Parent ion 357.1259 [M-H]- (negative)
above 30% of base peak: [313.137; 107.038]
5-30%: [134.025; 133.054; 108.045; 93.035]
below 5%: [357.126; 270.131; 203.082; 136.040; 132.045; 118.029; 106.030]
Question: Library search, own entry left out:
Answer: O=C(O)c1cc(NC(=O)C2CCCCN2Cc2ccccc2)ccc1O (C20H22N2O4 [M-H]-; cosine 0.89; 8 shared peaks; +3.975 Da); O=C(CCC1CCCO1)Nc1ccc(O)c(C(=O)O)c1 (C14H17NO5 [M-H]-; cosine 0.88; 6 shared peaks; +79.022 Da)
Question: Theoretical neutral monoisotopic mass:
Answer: 358.1329
Question: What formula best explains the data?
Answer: C19H19FN2O4
Question: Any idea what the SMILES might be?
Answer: O=C(O)c1cc(NC(=O)C2CCCN2Cc2ccc(F)cc2)ccc1O
Question: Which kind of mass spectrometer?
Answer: Bruker timsTOF Pro 2
Question: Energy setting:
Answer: 40 eV
Question: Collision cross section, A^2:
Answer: 187.3
